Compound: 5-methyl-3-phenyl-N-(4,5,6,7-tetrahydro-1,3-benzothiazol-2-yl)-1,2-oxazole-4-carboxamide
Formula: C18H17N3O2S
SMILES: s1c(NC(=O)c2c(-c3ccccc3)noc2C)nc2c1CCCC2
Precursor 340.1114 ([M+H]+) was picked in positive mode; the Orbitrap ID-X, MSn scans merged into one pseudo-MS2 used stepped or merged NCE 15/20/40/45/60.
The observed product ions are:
43.0177[6]|51.0229[45]|53.0385[5]|77.0384[64]|79.0541[4]|89.0384[7]|95.0490[39]|105.0446[14]|116.0493[15]|127.0323[7]|144.0442[95]|155.0635[21]|186.0548[11]|294.0695[5]|322.1006[12]|340.1109[100]
